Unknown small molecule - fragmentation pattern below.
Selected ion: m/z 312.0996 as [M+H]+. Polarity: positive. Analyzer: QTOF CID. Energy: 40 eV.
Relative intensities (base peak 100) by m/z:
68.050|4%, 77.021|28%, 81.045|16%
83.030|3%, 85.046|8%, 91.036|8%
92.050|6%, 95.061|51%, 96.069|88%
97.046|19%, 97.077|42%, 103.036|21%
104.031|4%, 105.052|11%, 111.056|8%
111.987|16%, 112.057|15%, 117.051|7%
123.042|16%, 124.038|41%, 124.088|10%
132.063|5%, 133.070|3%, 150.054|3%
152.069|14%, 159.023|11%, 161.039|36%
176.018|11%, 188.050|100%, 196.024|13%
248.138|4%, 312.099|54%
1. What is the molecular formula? C11H16F3N3O2S
2. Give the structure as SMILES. Cc1cnn(C)c1S(=O)(=O)N1CC(C)(CC(F)(F)F)C1
